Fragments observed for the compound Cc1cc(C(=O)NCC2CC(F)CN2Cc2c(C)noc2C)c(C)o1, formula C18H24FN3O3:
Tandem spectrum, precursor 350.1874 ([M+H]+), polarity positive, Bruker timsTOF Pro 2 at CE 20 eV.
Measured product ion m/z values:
68.0496/3
102.0713/2
110.0603/40
123.0442/5
145.0777/5
206.1179/7
224.1084/5
239.1189/2
241.1353/100
253.1354/6
350.1884/58
CCS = 181.8
